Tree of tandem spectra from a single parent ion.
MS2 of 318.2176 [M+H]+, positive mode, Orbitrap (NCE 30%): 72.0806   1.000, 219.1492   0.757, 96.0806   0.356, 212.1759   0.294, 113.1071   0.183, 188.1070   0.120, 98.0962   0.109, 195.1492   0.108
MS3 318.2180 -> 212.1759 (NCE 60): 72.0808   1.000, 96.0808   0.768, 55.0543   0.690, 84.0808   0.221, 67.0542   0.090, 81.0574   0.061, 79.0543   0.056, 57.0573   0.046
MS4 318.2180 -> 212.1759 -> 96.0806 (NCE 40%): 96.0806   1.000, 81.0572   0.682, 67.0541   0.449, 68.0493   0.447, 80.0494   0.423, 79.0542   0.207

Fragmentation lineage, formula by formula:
C18H28N3O2+ -(C7H6O)-> C11H22N3O+ -(C5H12N2O)-> C6H10N+
1. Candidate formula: C18H27N3O2
2. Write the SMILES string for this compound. CC(C)C(N)C(=O)N1CCC2(CC1)CNCc1ccccc1O2
